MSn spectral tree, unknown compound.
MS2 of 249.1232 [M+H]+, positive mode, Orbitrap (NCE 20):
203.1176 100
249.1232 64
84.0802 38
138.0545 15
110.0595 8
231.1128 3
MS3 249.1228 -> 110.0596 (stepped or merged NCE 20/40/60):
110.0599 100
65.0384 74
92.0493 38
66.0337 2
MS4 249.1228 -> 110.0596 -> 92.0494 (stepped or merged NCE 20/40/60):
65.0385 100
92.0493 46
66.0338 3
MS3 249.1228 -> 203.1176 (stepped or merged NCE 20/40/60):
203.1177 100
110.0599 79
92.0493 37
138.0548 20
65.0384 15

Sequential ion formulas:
C13H17N2O3+ -(C7H9NO2)-> C6H8NO+ -(H2O)-> C6H6N+
C13H17N2O3+ -(CH2O2)-> C12H15N2O+
Write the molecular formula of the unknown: C13H16N2O3
Elucidated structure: Cc1cccc(C(=O)N2CCCCC2C(=O)O)n1
